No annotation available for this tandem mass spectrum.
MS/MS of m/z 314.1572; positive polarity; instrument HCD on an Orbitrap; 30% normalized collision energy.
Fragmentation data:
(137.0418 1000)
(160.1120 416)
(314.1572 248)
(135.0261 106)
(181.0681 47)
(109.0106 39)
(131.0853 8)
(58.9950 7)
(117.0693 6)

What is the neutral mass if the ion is [M+H]+? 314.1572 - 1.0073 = 313.1499 Da.
Exam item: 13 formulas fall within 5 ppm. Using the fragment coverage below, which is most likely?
C11H19N7O4 +0.2 ppm, 97%
C19H23NOS -0.4 ppm, 100%
C16H24FNO2S -4.0 ppm, 100%
C12H20FN7S +4.6 ppm, 97%
Although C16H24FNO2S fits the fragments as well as C19H23NOS does, the formula is C19H23NOS (-0.4 ppm, RDBE 9).
Product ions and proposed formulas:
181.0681 C10H13OS+, loss of C9H11N
160.1120 C11H14N+, loss of C8H10OS
137.0418 C8H9S+, loss of C11H15NO
135.0261 C8H7S+, loss of C11H17NO
109.0106 C6H5S+, loss of C13H19NO
The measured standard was 2-(3,4-dihydro-2(1H)-isoquinolinyl)ethyl 2-(phenylsulfanyl)ethyl ether (C19H23NOS), SMILES c1ccc(SCCOCCN2CCc3ccccc3C2)cc1.
